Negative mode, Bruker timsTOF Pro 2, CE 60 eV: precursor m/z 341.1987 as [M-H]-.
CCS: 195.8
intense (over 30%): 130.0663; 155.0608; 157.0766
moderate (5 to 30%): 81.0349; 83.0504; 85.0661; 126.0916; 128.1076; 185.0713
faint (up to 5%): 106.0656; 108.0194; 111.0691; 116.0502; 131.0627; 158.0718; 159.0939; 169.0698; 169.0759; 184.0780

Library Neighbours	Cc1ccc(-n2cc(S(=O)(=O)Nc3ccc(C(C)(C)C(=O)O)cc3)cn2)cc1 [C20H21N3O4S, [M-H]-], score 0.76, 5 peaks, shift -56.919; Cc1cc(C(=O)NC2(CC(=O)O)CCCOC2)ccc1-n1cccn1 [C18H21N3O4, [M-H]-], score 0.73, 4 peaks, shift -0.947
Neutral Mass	342.2056
Candidate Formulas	C12H26N10S (-0.8 ppm), C19H26N4O2 (+1.2 ppm), C16H32F2O3S (+5.7 ppm); 33 CHNOPSFCl formulas within 10 ppm
Formula	C19H26N4O2
Precursor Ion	C19H25N4O2-
Fragments	185.0713 C11H9N2O-; 157.0766 C10H9N2-; 155.0608 C10H7N2-
Rdbe	9
Smiles	Cc1ccc(-n2cc(NC(=O)N(C)CC3(O)CCCC3)cn2)c(C)c1
